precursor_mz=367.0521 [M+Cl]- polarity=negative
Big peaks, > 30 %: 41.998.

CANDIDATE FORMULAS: C16H16N2O4S (-1.1 ppm), C11H17ClN6O2S (+1.4 ppm), C24H12O2 (-3.1 ppm); 46 CHNOPSFCl formulas within 5 ppm
FORMULA: C16H16N2O4S
PRECURSOR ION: C16H16ClN2O4S-
FRAGMENTS: 41.998 CNO-
DIAGNOSTIC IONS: 41.998 = cyanate
SMILES: O=C(NOCc1cccnc1)C1CCS(=O)(=O)c2ccccc21
INSTRUMENT: Orbitrap ID-X
COLLISION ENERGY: NCE 60
